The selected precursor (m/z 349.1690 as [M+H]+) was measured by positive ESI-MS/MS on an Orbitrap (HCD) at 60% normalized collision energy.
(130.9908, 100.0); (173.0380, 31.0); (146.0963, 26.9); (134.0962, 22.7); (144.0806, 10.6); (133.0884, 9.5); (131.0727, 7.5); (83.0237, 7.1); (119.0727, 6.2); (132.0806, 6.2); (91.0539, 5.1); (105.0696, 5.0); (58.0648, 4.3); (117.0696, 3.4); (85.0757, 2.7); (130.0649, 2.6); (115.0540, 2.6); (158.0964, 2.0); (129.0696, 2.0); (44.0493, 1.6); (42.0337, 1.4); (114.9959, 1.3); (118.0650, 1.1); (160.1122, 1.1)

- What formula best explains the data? C17H24N4O2S
- Which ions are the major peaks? 173.0380 C6H9N2O2S+; 146.0963 C10H12N+; 144.0806 C10H10N+; 134.0962 C9H12N+; 130.9908 C3H3N2O2S+
- Write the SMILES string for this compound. CC(C)n1cc(S(=O)(=O)N2CCN(C)CC2c2ccccc2)cn1
